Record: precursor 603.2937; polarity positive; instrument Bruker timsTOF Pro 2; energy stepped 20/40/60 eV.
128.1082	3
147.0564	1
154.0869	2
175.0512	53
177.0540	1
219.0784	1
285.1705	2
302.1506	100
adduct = [2M+H]+
formula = C16H19N3O3
precursor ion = C32H39N6O6+
smiles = Cn1c(=O)[nH]c2ccc(C(=O)N3CCOC4CCCC43)cc21
